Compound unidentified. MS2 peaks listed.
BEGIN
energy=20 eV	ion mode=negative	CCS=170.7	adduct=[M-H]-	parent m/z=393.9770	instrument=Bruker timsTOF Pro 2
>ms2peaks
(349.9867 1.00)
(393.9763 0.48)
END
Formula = C13H15BrFNO5S
Smiles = COc1cc(Br)c(F)cc1S(=O)(=O)N1CCCC(C(=O)O)C1
